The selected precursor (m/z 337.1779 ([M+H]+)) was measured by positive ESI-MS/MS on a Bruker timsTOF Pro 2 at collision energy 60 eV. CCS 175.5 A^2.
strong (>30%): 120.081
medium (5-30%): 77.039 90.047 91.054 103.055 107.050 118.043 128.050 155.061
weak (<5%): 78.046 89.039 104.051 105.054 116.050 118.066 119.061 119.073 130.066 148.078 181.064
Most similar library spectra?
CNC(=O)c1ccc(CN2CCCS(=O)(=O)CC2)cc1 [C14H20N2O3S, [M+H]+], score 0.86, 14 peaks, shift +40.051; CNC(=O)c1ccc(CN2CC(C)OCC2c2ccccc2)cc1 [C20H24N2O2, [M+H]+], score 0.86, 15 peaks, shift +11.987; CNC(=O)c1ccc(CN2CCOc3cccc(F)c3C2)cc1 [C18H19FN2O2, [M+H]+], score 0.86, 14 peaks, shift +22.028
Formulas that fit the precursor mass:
C17H24F4O2 (-1.8 ppm), C18H20N6O (+2.3 ppm), C12H22F2N6O3 (-4.5 ppm), C16H30FO2PS (+5.4 ppm); 39 CHNOPSFCl formulas within 10 ppm
What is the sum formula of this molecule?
C18H20N6O
Formula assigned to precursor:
C18H21N6O+
Which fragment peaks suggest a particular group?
91.054 = benzyl/tropylium; 77.039 = phenyl
Identify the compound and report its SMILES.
CNC(=O)c1ccc(CNc2cncc(-n3nc(C)cc3C)n2)cc1
